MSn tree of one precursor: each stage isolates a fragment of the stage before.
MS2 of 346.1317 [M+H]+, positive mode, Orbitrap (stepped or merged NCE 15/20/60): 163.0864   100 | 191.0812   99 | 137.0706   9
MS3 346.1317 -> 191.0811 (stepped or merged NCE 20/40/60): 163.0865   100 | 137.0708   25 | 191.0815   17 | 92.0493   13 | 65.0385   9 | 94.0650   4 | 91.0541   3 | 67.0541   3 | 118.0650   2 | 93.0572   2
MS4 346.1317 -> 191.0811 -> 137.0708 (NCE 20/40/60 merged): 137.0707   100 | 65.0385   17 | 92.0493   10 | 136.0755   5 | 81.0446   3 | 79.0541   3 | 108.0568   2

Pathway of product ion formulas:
C18H21ClN3O2+ -(C8H10ClN)-> C10H11N2O2+ -(C3H2O)-> C7H9N2O+
What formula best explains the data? C18H20ClN3O2. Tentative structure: CC(C(=O)NCCc1ccc(Cl)cc1)n1nc2c(cc1=O)CCC2.
